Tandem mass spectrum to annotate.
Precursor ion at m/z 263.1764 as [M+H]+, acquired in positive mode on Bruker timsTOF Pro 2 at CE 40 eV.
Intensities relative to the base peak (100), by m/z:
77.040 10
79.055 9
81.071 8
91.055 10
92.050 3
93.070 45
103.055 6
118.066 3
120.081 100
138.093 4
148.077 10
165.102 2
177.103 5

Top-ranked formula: C15H22N2O2. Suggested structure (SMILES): CC(C)c1cccc(C(=O)N2CCC(O)C2(C)C)n1.
